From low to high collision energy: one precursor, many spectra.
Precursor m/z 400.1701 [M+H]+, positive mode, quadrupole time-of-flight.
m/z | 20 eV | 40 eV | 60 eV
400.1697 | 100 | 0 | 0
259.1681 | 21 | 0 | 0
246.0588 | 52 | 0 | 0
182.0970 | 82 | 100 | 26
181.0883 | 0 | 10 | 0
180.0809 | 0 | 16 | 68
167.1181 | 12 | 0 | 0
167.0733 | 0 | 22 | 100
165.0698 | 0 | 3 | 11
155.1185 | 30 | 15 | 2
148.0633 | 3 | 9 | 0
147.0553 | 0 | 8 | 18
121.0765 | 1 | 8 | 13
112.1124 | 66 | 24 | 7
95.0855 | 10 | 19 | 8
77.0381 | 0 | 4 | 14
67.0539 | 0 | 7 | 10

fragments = 246.0588 C13H12NO2S+, 167.1181 C9H15N2O+, 155.1185 C8H15N2O+, 147.0553 C8H7N2O+, 121.0765 C7H9N2+, 112.1124 C7H14N+, 95.0855 C7H11+, 77.0381 C6H5+
formula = C21H25N3O3S
name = N-[(2-benzenesulfonamidophenyl)methyl]-3-(cyclopropylmethyl)azetidine-1-carboxamide
smiles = C1CC1CC1CN(C(=O)NCc2ccccc2NS(=O)(=O)c2ccccc2)C1
